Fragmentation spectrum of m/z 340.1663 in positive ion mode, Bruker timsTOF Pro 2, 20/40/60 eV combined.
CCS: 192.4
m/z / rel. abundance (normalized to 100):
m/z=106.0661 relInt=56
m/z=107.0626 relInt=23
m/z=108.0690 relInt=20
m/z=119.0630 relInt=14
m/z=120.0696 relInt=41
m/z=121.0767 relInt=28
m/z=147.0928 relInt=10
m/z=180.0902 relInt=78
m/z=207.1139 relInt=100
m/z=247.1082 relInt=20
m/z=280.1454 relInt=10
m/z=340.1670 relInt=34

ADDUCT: [M+H]+
FORMULA: C19H21N3O3
SMILES: COCC(=O)Nc1ccc(NC2CCN(c3ccccc3)C2=O)cc1
